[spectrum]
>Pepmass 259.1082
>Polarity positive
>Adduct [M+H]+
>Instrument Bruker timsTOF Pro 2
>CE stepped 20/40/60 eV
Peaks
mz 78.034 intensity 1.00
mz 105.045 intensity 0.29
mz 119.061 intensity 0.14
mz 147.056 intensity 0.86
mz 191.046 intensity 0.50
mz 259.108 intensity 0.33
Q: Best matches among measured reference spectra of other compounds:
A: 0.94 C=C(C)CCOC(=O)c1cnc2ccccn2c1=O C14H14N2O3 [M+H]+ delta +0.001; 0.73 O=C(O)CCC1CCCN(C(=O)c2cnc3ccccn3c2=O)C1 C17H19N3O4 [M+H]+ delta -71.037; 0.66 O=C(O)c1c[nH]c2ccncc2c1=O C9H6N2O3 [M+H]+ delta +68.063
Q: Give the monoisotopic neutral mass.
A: 258.1004
Q: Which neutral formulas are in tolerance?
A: C7H20ClN4O2P (-1.2 ppm), C14H14N2O3 (+1.9 ppm), C11H18ClF3O (+4.2 ppm), C9H14F4N2O2 (+6.9 ppm), C8H16F2N2O5 (-7.0 ppm); 25 CHNOPSFCl formulas within 10 ppm
Q: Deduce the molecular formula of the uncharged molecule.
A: C14H14N2O3
Q: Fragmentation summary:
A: 191.046 C9H7N2O3+, 147.056 C8H7N2O+, 119.061 C7H7N2+
Q: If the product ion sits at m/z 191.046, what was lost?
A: C5H8
Q: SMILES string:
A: O=C(OCC1CCC1)c1cnc2ccccn2c1=O
